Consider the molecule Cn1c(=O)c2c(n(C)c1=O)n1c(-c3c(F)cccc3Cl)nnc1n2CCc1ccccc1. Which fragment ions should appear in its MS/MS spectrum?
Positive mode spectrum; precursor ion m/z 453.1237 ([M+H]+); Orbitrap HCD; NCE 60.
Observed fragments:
298.1298   36, 268.0828   35, 241.1080   41, 239.1154   26, 213.1131   193, 194.0669   80, 186.1020   51, 172.0863   59, 171.0914   44, 152.0449   140, 145.0756   69, 130.0646   66, 109.0504   116, 105.0694   1000 (C8H9+), 103.0537   80 (C8H7+), 95.0487   34, 91.0537   82 (C7H7+), 82.0395   33, 79.0538   92 (C6H7+), 69.0443   27
